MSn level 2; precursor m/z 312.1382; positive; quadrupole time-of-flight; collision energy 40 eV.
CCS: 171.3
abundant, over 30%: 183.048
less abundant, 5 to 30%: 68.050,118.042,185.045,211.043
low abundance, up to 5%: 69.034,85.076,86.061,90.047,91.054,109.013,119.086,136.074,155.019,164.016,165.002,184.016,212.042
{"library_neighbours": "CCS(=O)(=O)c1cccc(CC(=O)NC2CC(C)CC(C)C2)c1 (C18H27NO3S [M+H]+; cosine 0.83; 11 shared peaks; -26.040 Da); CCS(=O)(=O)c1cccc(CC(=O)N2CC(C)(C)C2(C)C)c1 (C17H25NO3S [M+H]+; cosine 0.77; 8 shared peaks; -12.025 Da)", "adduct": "[M+NH4]+", "candidate_formulas": "C14H18N2O3S (+1.9 ppm), C11H17ClF2N4O (-5.2 ppm), C15H19O4P (+7.7 ppm), C14H15FN2O4 (+9.5 ppm); 37 CHNOPSFCl formulas within 10 ppm", "formula": "C14H18N2O3S", "fragments": "211.043 C10H11O3S+; 183.048 C9H11O2S+; 91.054 C7H7+; 85.076 C4H9N2+; 68.050 C4H6N+", "diagnostic_ions": "91.054 = benzyl/tropylium", "smiles": "CCS(=O)(=O)c1cccc(CC(=O)NC(C)CC#N)c1"}
